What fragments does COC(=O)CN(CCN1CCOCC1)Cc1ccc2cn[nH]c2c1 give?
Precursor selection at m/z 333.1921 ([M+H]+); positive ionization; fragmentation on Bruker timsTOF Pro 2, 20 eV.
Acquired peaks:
| m/z | rel. int. | ion |
|---|---|---|
| 114.0918 | 100 | C6H12NO+ |
| 131.0608 | 18 | C8H7N2+ |
| 203.1396 | 24 | C9H19N2O3+ |
| 246.1243 | 23 | C13H16N3O2+ |
| 333.1930 | 89 | C17H25N4O3+ |
CCS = 175.7
